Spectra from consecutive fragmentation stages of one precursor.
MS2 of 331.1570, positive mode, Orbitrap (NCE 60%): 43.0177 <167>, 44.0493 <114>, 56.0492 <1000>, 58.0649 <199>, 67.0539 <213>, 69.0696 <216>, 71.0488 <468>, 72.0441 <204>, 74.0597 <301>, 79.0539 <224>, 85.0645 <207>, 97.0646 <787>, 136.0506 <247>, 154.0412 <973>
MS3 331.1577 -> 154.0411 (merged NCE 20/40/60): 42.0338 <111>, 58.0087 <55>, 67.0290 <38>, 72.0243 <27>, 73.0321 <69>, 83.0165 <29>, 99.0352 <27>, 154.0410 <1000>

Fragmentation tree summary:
C14H21F2N4O3+ -(C8H16FNO2)-> C6H5FN3O+
Q: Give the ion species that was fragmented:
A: [M+H]+
Q: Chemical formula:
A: C14H20F2N4O3
Q: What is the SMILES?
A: Cn1ncc(NC(=O)N2CCOC(C3CCCO3)C2)c1C(F)F
